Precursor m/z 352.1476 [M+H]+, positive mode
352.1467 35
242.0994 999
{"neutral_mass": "351.1394", "formula": "C17H19F2N3O3", "fragments": "242.0994 C12H14F2NO2+", "smiles": "C(F)(F)Oc1cccc(C2CN(Cc3nc(C4CC4)no3)CCO2)c1", "name": "4-[(3-cyclopropyl-1,2,4-oxadiazol-5-yl)methyl]-2-[3-(difluoromethoxy)phenyl]morpholine", "instrument": "Bruker timsTOF Pro 2", "collision_energy": "20 eV", "ccs": "187.2"}
